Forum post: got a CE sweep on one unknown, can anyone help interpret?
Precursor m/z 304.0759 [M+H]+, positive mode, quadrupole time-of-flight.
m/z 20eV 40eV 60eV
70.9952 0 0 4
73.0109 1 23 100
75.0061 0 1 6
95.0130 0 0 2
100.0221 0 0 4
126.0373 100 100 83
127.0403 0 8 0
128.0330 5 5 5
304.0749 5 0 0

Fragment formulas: 126.0373 C6H8NS+. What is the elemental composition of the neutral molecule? C14H13N3O3S. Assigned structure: Cc1cnc(C(C)NC(=O)c2cc(-c3ccco3)on2)s1.
